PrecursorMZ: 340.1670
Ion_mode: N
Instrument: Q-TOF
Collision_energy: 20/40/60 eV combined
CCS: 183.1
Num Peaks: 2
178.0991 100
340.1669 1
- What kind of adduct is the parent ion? [M-H]-
- Neutral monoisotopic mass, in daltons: 341.1739
- What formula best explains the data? C19H23N3O3
- Give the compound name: 3-[(1-cyclopentyl-1H-pyrazol-5-yl)formamido]-2-methyl-2-phenylpropanoic acid
- SMILES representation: CC(CNC(=O)c1ccnn1C1CCCC1)(C(=O)O)c1ccccc1
